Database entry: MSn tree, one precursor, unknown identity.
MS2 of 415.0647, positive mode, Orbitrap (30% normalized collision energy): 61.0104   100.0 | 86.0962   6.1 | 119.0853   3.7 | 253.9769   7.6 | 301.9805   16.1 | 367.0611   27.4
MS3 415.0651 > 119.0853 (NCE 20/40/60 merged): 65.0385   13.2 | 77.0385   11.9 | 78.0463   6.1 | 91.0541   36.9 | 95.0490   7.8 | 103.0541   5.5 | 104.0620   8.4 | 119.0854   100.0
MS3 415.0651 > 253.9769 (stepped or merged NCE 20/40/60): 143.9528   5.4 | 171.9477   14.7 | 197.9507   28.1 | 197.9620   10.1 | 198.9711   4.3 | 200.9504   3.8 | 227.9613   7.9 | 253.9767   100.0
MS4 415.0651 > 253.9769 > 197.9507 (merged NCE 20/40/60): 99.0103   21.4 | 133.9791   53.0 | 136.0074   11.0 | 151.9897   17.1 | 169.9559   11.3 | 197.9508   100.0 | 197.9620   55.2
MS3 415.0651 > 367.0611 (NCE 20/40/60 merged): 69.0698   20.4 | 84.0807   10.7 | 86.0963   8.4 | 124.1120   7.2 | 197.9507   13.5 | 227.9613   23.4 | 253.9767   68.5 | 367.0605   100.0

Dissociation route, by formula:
C18H21Cl2N2O3S+ -(C7H15NOS)-> C11H6Cl2NO2+ -(C3H4O)-> C8H2Cl2NO+
C18H21Cl2N2O3S+ -(CH4S)-> C17H17Cl2N2O3+
Question: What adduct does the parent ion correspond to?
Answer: [M+H]+
Question: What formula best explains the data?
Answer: C18H20Cl2N2O3S
Question: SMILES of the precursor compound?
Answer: CSCCC(C(=O)N1CCCCC1)N1C(=O)c2cc(Cl)c(Cl)cc2C1=O
Question: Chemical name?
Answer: 5,6-dichloro-2-[3-(methylsulfanyl)-1-(1-piperidinylcarbonyl)propyl]-1H-isoindole-1,3(2H)-dione
